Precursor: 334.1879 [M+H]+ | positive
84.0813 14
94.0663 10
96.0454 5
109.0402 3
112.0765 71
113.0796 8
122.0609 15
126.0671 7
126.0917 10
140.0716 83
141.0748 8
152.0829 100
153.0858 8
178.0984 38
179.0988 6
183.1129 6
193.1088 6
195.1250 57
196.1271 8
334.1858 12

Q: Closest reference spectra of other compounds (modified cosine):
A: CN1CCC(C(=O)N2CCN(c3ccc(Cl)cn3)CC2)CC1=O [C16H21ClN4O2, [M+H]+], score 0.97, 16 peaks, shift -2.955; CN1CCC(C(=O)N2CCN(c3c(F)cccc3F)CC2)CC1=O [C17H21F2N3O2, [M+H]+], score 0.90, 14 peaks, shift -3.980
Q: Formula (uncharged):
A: C16H23N5O3
Q: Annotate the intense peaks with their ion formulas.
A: 195.1250 C9H15N4O+; 178.0984 C9H12N3O+; 152.0829 C7H10N3O+; 140.0716 C7H10NO2+; 122.0609 C7H8NO+; 112.0765 C6H10NO+; 94.0663 C6H8N+; 84.0813 C5H10N+
Q: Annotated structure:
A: COc1ccnc(N2CCN(C(=O)C3CCN(C)C(=O)C3)CC2)n1
Q: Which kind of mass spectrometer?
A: Bruker timsTOF Pro 2
Q: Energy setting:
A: 40 eV
Q: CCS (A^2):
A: 170.4
